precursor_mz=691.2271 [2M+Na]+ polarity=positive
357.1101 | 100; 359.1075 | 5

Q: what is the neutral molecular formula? C16H19ClN4O2. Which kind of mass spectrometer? Bruker timsTOF Pro 2. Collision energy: stepped 20/40/60 eV. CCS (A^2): 262.7.
